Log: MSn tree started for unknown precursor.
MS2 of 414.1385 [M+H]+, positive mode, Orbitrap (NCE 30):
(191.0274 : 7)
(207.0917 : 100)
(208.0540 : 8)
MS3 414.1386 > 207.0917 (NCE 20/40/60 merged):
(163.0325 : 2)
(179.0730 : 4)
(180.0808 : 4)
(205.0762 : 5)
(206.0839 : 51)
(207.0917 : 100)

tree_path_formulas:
C23H20N5OS+ -(C9H9N3OS)-> C14H11N2+
FORMULA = C23H19N5OS
SMILES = O=C(Cc1csc(-n2cccc2)n1)NC(c1ccccc1)c1nc2ccccc2[nH]1
NAME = N-[1H-benzimidazol-2-yl(phenyl)methyl]-2-[2-(1H-pyrrol-1-yl)-1,3-thiazol-4-yl]acetamide
